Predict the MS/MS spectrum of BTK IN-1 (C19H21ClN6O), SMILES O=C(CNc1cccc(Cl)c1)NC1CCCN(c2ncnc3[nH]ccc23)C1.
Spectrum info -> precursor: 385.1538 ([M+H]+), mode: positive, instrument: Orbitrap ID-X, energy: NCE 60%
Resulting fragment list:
**over 30%** 140.0263; 165.0105; 84.0808; 201.1140
**5 to 30%** 135.0667; 137.0154; 159.0668; 56.0495; 102.0465; 218.1406; 228.1250
**up to 5%** 173.0826; 187.0983; 67.0543
